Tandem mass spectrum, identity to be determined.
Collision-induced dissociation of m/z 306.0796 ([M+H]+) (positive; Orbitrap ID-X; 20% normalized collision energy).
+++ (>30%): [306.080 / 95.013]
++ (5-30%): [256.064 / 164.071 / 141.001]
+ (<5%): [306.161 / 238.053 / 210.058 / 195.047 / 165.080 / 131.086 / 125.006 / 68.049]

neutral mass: 305.0722
precursor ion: C15H16NO4S+
formula: C15H15NO4S
groups: amide, benzene ring, pyrrolidine, furan
smiles: C1CN(C(=O)c2ccco2)CC1S(=O)(=O)c1ccccc1
